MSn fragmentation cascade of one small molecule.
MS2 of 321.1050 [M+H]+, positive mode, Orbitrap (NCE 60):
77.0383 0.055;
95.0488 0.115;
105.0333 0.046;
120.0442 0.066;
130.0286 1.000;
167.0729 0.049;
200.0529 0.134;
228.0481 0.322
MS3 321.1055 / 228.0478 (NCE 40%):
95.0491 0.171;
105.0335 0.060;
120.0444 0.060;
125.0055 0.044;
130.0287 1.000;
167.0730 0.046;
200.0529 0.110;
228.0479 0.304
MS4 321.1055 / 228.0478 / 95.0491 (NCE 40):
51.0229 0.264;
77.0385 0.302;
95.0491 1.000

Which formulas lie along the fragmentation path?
C19H17N2OS+, minus C6H7N gives C13H10NOS+
Q: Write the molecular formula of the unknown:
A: C19H16N2OS
Q: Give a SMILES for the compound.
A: Cc1ccc(C2Nc3ccccc3C(=O)N2c2ccccc2)s1
